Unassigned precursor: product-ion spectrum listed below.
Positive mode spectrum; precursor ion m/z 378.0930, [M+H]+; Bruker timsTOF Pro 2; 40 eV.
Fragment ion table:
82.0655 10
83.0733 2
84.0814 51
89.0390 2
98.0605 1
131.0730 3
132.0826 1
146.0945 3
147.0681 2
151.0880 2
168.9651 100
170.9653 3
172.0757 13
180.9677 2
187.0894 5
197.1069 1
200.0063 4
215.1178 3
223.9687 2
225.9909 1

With [M+H]+ as the ion type, we get M = 378.0930 - 1.0073 = 377.0857.
The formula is C16H20BrN5O (+1.6 ppm, RDBE 9).
Diagnostic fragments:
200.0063 C8H11BrN+, loss of C8H10N4O
168.9651 C7H6Br+, loss of C9H15N5O
84.0814 C5H10N+, loss of C11H11BrN4O; tetrahydropyridinium (piperidine type)
82.0655 C5H8N+, loss of C11H13BrN4O
The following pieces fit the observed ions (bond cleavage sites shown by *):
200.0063 *N(C)Cc1ccccc1Br
168.9651 *Cc1ccccc1Br
84.0814 *C1CCNCC1
82.0655 *C1CCNCC1
Taken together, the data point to CN(Cc1ccccc1Br)C(=O)c1cn(C2CCNCC2)nn1 (C16H20BrN5O).
